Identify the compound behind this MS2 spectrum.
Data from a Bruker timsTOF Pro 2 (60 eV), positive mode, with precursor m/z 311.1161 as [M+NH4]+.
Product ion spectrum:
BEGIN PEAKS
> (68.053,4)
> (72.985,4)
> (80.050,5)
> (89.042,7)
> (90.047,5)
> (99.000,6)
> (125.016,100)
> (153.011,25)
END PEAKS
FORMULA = C11H14F3N3OS
GROUPS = urea; thiazole; trifluoromethyl
SMILES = N(C(=O)N(C)Cc1nc(C(F)(F)F)cs1)C1CC1C
